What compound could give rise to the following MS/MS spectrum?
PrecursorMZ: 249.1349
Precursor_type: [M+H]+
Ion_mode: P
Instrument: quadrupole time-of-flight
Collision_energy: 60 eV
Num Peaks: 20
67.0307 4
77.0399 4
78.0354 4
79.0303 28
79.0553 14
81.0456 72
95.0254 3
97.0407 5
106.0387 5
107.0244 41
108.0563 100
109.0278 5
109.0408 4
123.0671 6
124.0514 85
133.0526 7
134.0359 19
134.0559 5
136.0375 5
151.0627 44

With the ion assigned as [M+H]+, the free molecule has mass 249.1349 - 1.0073 = 248.1276.
Mass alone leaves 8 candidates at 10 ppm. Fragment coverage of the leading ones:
C12H16N4O2 +1.2 ppm, 99%
C7H17ClN8 +4.6 ppm, 72%
C10H21N2O3P -5.5 ppm, 85%
C12H16N4O2 is favoured by the fragmentation data (+1.2 ppm; RDBE 7).
Can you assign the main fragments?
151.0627 C6H7N4O+, loss of C6H10O
134.0359 C6H4N3O+, loss of C6H13NO
133.0526 C6H5N4+, loss of C6H12O2
123.0671 C5H7N4+, loss of C7H10O2
79.0553 C6H7+, loss of C6H10N4O2
Verdict: 5-[(1-hydroxycyclopentyl)methyl]-1-methyl-1H,4H,5H-pyrazolo[3,4-d]pyrimidin-4-one, formula C12H16N4O2, SMILES Cn1ncc2c(=O)n(CC3(O)CCCC3)cnc21.
